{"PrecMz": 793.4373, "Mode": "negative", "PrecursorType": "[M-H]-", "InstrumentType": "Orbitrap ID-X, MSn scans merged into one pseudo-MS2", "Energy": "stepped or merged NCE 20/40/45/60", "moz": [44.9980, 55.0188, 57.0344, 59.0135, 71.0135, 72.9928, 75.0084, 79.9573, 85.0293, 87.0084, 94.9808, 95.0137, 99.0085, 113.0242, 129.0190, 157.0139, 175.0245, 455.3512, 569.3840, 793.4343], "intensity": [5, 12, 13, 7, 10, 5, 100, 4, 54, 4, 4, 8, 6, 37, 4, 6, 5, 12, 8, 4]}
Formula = C42H66O14
Class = Lipids and lipid-like molecules > Prenol lipids > Terpene glycosides
Name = Wedelin
Smiles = CC1(C)CCC2(C(=O)OC3OC(CO)C(O)C(O)C3O)CCC3(C)C(=CCC4C5(C)CCC(OC6OC(C(=O)O)C(O)C(O)C6O)C(C)(C)C5CCC43C)C2C1
Reported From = Panax japonicus, Chenopodium quinoa, Panax stipuleanatus and others
